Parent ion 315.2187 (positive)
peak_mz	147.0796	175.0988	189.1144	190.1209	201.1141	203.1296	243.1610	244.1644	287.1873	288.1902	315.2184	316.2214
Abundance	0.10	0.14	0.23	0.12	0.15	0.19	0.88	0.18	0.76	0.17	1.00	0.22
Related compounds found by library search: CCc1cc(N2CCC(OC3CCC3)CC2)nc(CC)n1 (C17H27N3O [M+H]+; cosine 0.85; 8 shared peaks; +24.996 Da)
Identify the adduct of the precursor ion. [M+H]+
Neutral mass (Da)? 314.2107
Q: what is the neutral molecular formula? C18H26N4O
SMILES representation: Cc1nn(C)c2nccc(N3CCCC(OC4CCC4)CC3)c12
Which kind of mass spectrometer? Bruker timsTOF Pro 2
Energy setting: 40 eV
Collision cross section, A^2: 174.8
